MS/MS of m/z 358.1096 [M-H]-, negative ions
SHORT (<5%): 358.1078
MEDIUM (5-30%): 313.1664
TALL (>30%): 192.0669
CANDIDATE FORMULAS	C19H18FNO5 (-0.1 ppm), C14H18F5NO4 (+3.6 ppm), C15H19F6NS (+7.3 ppm); 91 CHNOPSFCl formulas within 10 ppm
FORMULA	C19H18FNO5
FRAGMENTS	192.0669 C10H10NO3-
SMILES	O=C(NCC(C(=O)O)c1ccc(F)cc1)c1cccc2c1OCCCO2
INSTRUMENT	Bruker timsTOF Pro 2
COLLISION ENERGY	20 eV
CCS	184.4
